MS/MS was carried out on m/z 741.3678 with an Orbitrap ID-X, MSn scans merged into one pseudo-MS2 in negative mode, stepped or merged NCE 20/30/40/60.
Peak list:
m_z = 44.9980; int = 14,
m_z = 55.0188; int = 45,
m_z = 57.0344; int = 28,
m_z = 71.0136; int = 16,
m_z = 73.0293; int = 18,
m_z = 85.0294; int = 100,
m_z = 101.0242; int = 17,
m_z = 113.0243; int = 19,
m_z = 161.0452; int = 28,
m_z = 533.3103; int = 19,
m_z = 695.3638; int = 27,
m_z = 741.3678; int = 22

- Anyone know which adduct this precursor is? [M+HCOO]-
- neutral_monoisotopic_mass: 696.3721
- Neutral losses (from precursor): CH2O2 (formic acid from the adduct) to 695.3638
- MolecularFormula: C36H56O13
- In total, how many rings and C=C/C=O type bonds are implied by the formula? 9
- Biosynthetic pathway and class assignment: Terpenoids > Steroids
- Translate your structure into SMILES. C1CC2C(CCC3(C)C(C4=CC(=O)OC4)CCC23O)C2(C)CCC(OC3CC(OC)C(OC4OC(CO)C(O)C(O)C4O)C(C)O3)CC12O
- Name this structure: Periplocin
